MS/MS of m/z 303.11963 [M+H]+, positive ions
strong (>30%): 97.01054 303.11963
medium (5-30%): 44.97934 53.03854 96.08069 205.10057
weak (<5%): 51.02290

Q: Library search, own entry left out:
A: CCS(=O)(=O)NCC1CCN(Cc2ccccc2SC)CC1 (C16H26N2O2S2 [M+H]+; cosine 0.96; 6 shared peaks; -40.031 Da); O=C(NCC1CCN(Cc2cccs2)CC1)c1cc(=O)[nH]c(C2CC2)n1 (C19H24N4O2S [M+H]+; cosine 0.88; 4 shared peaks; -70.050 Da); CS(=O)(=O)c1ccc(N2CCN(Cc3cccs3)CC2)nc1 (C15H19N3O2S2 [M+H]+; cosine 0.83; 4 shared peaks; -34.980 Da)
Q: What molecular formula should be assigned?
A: C13H22N2O2S2
Q: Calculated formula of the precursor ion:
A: C13H23N2O2S2+
Q: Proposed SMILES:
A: C1(CNS(=O)(=O)CC)CCN(Cc2ccsc2)CC1
Q: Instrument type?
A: Orbitrap ID-X, MSn scans merged into one pseudo-MS2
Q: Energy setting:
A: NCE 20/30/40/60 merged
